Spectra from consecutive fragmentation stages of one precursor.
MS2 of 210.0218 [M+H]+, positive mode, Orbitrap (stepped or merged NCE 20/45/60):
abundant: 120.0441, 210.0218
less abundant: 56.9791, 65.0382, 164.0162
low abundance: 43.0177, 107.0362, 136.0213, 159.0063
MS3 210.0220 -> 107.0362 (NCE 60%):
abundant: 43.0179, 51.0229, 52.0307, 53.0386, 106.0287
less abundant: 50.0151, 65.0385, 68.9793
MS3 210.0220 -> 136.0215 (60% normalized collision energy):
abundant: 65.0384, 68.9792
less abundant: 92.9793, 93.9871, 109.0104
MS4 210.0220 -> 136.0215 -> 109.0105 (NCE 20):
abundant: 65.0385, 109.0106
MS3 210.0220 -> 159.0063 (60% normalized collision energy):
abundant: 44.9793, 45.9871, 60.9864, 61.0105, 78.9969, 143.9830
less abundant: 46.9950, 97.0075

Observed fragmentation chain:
C9H8NO3S+ -(C2H2O3)-> C7H6NS+ -(CHN)-> C6H5S+
formula	C9H7NO3S
smiles	Cc1ccc(-c2nc(C(=O)O)cs2)o1
